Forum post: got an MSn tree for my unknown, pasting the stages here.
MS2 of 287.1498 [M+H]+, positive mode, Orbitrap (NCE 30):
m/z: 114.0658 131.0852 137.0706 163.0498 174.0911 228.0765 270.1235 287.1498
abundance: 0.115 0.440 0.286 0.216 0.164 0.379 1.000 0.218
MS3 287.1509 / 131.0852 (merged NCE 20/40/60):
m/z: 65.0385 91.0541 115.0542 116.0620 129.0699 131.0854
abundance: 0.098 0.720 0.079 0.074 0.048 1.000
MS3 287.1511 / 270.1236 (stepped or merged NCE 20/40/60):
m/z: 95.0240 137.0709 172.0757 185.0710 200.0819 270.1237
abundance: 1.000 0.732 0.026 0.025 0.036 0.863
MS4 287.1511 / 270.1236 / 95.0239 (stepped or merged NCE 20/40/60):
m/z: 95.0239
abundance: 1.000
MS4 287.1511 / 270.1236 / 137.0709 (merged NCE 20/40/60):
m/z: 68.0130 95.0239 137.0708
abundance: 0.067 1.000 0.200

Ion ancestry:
C15H19N4O2+, minus H3N gives C15H16N3O2+, minus C11H13NO gives C4H3N2O+
C15H19N4O2+, minus H3N gives C15H16N3O2+, minus C8H7NO gives C7H9N2O+
Chemical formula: C15H18N4O2. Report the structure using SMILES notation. c1(NC(=O)c2cnn(C(C)C)c2)cc(C(N)=O)ccc1C.
